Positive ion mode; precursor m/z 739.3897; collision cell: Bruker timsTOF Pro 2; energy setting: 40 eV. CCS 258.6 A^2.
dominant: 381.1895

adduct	[2M+Na]+
formula	C19H26N4O3
